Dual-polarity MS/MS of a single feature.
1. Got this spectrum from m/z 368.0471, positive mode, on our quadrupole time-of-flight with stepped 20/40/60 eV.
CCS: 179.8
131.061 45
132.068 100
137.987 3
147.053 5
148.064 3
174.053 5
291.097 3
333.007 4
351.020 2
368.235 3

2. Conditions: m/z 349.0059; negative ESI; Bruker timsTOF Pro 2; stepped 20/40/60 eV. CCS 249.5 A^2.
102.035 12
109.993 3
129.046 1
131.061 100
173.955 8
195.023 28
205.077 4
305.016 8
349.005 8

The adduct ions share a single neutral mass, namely 350.0133 from 368.0471 as [M+NH4]+; 350.0132 from 349.0059 as [M-H]-.
formula	C15H11ClN2O4S
fragments	from the [M-H]- precursor, 305.016 C14H10ClN2O2S-; 195.023 C8H7N2O2S-; 173.955 C6H3ClO2S-; 131.061 C8H7N2-; 102.035 C7H4N-
smiles	c1cc(C#N)cc(N(C)S(=O)(=O)c2cc(C(=O)O)ccc2Cl)c1
